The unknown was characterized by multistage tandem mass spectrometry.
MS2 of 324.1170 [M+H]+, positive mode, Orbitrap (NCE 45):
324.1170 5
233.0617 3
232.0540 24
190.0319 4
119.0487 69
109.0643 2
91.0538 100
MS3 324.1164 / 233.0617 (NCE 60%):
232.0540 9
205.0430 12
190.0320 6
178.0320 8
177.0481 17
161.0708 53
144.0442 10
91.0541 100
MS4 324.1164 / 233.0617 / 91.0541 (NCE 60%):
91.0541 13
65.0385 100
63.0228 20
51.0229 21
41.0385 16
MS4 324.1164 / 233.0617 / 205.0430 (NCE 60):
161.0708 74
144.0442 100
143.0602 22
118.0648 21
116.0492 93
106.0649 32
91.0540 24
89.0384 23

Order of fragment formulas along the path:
C18H18N3OS+, minus C7H7 gives C11H11N3OS+, minus C4H4N3OS gives C7H7+
C18H18N3OS+, minus C7H7 gives C11H11N3OS+, minus CH2N gives C10H9N2OS+
FORMULA: C18H17N3OS
SMILES: c1cc(C(=O)c2sc(NCc3ccccc3)nc2N)ccc1C
NAME: [4-amino-2-(benzylamino)-1,3-thiazol-5-yl](4-methylphenyl)methanone
